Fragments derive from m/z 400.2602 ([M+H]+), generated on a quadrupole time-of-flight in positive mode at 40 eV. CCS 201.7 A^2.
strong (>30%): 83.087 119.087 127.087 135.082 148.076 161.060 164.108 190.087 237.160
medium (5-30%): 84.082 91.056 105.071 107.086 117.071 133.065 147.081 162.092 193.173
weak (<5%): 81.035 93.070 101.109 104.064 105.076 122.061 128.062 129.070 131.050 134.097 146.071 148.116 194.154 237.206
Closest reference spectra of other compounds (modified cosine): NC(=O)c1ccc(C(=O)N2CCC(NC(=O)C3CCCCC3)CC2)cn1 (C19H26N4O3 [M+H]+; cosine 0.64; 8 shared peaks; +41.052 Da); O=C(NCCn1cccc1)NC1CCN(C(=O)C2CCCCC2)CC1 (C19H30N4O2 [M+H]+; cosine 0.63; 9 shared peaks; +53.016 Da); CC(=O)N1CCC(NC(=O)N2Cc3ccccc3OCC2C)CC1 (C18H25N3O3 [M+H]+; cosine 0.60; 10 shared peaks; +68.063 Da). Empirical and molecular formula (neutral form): C23H33N3O3. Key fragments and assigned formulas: 237.160 C13H21N2O2+; 164.108 C10H14NO+; 127.087 C6H11N2O+. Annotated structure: c1(C2=C(C)CCN(C(=O)NC3CCN(C(=O)C4CCCCC4)CC3)C2)ccco1.
